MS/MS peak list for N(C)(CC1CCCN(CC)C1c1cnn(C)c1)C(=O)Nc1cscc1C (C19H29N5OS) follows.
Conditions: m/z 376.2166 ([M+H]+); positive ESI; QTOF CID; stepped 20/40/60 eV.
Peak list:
(376.217, 53) C19H30N5OS+; (237.208, 14) C13H25N4+; (206.166, 100) C12H20N3+; (194.166, 29) C11H20N3+; (192.150, 40) C11H18N3+; (183.059, 13) C8H11N2OS+; (149.108, 10) C9H13N2+; (135.092, 36) C8H11N2+; (124.113, 10) C8H14N+; (95.061, 39) C5H7N2+
Ion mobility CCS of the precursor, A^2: 191.6
